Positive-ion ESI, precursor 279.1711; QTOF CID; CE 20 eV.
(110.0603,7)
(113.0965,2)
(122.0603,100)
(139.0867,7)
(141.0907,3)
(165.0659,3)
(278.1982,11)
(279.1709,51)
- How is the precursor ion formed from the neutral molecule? [M+H]+
- Based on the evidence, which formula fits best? C15H22N2O3
- Peak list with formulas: 139.0867 C7H11N2O+; 122.0603 C7H8NO+; 110.0603 C6H8NO+
- What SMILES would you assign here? n1cc(CNC(=O)C2CCCOC2CC)ccc1OC
